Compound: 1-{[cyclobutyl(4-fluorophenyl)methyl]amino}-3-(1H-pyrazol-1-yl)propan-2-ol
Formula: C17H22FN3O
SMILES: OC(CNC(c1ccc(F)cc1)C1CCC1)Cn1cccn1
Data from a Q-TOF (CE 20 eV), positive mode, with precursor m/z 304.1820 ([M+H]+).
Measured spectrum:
mz:67.055 int:0.031 (C5H7+), mz:109.045 int:0.540 (C7H6F+), mz:125.071 int:0.166 (C6H9N2O+), mz:142.098 int:0.181 (C6H12N3O+), mz:163.092 int:1.000 (C11H12F+), mz:167.118 int:0.063, mz:304.182 int:0.063 (C17H23FN3O+)
CCS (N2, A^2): 170.0
